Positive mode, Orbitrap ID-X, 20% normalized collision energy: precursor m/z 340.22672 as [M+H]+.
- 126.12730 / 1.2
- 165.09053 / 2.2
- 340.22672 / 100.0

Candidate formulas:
C22H29NO2 (-1.1 ppm), C13H31FN5O2P (-1.5 ppm), C14H31ClFN5O (-2.0 ppm), C17H29F4NO (+2.7 ppm), C15H34FN3S2 (+4.8 ppm); 13 CHNOPSFCl formulas within 5 ppm
Formula:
C22H29NO2
What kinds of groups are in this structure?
alcohol; tertiary amine; benzene ring; piperidine
Inferred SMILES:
C1C(C)CC(C)CN1CC(O)COc1ccc(-c2ccccc2)cc1
